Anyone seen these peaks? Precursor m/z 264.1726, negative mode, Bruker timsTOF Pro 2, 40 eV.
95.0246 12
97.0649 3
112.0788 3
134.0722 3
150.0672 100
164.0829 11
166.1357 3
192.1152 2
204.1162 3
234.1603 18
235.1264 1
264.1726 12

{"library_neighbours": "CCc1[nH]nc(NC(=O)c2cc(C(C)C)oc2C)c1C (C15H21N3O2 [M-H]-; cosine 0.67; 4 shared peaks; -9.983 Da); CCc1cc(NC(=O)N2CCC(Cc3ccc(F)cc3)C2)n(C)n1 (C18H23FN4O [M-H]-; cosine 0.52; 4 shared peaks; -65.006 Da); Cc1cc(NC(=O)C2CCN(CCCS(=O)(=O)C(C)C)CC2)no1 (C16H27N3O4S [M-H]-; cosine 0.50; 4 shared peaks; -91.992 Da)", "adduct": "[M-H]-", "formula": "C14H23N3O2", "fragments": "234.1603 C13H20N3O-; 164.0829 C8H10N3O-; 150.0672 C7H8N3O-; 134.0722 C7H8N3-", "rdbe": "5", "smiles": "CC(C)c1nn(C)cc1NC(=O)C1CCCOC1C"}
